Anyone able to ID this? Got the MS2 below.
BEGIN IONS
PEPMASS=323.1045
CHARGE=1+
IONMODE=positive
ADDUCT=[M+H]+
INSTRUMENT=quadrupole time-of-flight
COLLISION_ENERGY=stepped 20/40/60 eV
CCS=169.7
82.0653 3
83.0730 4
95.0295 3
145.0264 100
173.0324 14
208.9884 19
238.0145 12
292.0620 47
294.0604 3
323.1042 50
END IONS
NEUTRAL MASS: 322.0963
PRECURSOR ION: C13H18F3N2O2S+
FRAGMENTS: 292.0620 C12H13F3NO2S+, 208.9884 C7H4F3O2S+, 145.0264 C7H4F3+
NEUTRAL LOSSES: CH5N (methylamine) to 292.0620
FORMULA: C13H17F3N2O2S
RDBE: 5
GROUPS: secondary amine; sulfonamide; benzene ring; piperidine; trifluoromethyl
SMILES: O=S(=O)(c1cccc(C(F)(F)F)c1)N1CCCC(NC)C1
